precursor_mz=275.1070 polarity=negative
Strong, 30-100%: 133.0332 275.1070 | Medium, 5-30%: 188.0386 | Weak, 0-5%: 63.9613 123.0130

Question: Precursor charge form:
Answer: [M-H]-
Question: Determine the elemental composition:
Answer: C11H20N2O4S
Question: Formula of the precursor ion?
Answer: C11H19N2O4S-
Question: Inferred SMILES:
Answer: O=C(NCC1CCCCS1(=O)=O)N1CCOCC1
Question: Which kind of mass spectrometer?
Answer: Bruker timsTOF Pro 2
Question: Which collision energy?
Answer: 20/40/60 eV combined
Question: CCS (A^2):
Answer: 162.8
